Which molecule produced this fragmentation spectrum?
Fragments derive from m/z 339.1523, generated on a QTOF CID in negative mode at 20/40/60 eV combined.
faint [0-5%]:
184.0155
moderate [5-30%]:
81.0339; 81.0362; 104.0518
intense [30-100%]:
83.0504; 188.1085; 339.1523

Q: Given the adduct [M-H]-, what is the neutral mass? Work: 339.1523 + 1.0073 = 340.1596 Da.
46 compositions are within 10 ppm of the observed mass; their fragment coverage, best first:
C10H22F2N8OS -2.8 ppm, 100%
C13H21FN8S +0.5 ppm, 99%
C20H21FN2O2 +2.6 ppm, 99%
C12H20N8O4 -3.5 ppm, 99%
C23H20N2O +5.9 ppm, 99%
The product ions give C20H21FN2O2 and C10H22F2N8OS the same support; formula: C20H21FN2O2 (+2.6 ppm, RDBE 11).
Peak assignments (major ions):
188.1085 C12H14NO-, loss of C8H6FNO
83.0504 C5H7O-, loss of C15H13FN2O
81.0339 C5H5O-, loss of C15H15FN2O
Candidate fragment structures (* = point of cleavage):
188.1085 *C(c1ccccc1)N1CCCCC1=O
83.0504 *CCCCC(*)=O
81.0339 *CCCCC(*)=O
Confirmed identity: N-(4-fluoro-2-methylphenyl)-2-(2-oxopiperidin-1-yl)-2-phenylacetamide, C20H21FN2O2, Cc1cc(F)ccc1NC(=O)C(c1ccccc1)N1CCCCC1=O
Chiral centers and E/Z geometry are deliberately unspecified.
